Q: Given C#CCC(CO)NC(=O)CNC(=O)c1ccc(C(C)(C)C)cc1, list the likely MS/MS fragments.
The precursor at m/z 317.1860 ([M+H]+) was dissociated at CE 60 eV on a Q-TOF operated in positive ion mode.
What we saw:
91.054 ... 100; 93.071 ... 37; 105.070 ... 46
117.071 ... 19 [C9H9+]; 118.077 ... 52 [C9H10+]; 146.068 ... 24 [C5H10N2O3+]
146.072 ... 45 [C10H10O+]; 161.096 ... 90 [C11H13O+]
